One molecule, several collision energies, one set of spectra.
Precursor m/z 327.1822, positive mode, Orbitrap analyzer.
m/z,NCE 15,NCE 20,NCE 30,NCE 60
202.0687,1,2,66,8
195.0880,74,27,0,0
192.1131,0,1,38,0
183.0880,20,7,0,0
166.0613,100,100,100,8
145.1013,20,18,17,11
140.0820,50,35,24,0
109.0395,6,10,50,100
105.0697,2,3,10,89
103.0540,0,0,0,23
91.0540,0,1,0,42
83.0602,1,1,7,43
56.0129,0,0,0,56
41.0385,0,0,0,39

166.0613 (C7H8N3O2+) is most intense at low collision energy but is overtaken by 109.0395 (C5H5N2O+) at high collision energy.
{"adduct": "[M+H]+", "fragments": "195.0880 C8H11N4O2+, 183.0880 C7H11N4O2+, 166.0613 C7H8N3O2+, 145.1013 C11H13+, 140.0820 C6H10N3O+, 109.0395 C5H5N2O+, 103.0540 C8H7+, 91.0540 C7H7+", "formula": "C18H22N4O2", "name": "N-[(3-cyclopropyl-1,2,4-oxadiazol-5-yl)methyl]-3,3-dimethyl-2-phenylazetidine-1-carboxamide", "smiles": "C1(c2noc(CNC(=O)N3CC(C)(C)C3c3ccccc3)n2)CC1"}
